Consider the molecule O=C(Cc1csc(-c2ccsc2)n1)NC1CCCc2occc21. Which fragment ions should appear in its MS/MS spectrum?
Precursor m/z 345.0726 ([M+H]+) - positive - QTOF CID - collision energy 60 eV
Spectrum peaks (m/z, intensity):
70.9952:6 77.0388:58 79.0544:8 91.0545:53 93.0703:31 103.0547:46 110.0062:4 119.0494:6 121.0654:100 179.9944:12
Ion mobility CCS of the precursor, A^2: 184.3
